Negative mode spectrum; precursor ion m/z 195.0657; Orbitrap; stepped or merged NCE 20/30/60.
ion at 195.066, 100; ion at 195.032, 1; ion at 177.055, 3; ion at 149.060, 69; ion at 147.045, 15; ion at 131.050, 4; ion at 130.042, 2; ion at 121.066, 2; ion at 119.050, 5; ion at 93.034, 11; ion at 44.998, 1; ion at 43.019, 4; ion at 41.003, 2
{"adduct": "[M-H]-", "candidate_formulas": "C5H13ClN4O2 (+1.4 ppm), C8H14F2OS (-1.9 ppm), C10H12O4 (-3.0 ppm), C11H13FS (+4.0 ppm)", "formula": "C10H12O4", "precursor_ion": "C10H11O4-", "neutral_losses": "CH2O2 (formic acid (or H2O + CO)) to 149.060", "smiles": "O=C(O)C(O)CCc1ccc(O)cc1"}
